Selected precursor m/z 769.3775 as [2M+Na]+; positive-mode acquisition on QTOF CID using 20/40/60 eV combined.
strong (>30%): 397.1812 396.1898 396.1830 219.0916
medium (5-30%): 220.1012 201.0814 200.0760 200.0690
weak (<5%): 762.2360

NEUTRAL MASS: 373.1936
FORMULA: C19H27N5OS
SMILES: CCc1csc(C2CCCN(C(=O)NCc3cccc(N(C)C)n3)C2)n1
